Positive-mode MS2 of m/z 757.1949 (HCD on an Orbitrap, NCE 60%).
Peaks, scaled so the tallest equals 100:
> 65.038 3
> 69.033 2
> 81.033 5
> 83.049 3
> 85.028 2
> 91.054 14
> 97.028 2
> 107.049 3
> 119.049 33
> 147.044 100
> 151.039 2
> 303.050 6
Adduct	[M+H]+
Formula	C36H36O18
Groups	ester; phenol; alcohol; glycoside; benzene ring
Name	Quercetin 3-O-[2''-O-(6'''-O-p-coumaroyl)-b-D-glucopyranosyl]-a-L-rhamnopyranoside
Smiles	CC1OC(Oc2c(-c3ccc(O)c(O)c3)oc3cc(O)cc(O)c3c2=O)C(OC2OC(COC(=O)C=Cc3ccc(O)cc3)C(O)C(O)C2O)C(O)C1O
Main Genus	Ginkgo
